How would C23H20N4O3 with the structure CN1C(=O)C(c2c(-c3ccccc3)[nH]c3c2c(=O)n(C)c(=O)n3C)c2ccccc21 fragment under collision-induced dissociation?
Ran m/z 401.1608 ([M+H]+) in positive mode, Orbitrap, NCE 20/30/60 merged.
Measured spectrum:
30-100% | 146.060 [C9H8NO+]	198.079	255.100	401.161 [C23H21N4O3+]
5-30% | 91.054 [C7H7+]	118.065 [C8H8N+]	170.084	216.090
